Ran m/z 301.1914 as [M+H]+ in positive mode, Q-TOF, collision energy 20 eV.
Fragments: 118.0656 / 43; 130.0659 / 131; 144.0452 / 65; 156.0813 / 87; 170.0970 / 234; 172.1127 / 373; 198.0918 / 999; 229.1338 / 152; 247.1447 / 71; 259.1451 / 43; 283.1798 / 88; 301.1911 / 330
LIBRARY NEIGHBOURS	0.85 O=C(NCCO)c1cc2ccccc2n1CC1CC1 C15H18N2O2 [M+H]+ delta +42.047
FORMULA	C18H24N2O2
FRAGMENTS	229.1338 C14H17N2O+, 198.0918 C13H12NO+, 172.1127 C12H14N+, 170.0970 C12H12N+, 130.0659 C9H8N+
RDBE	8
SMILES	CCC(O)CCNC(=O)c1cc2ccccc2n1CC1CC1
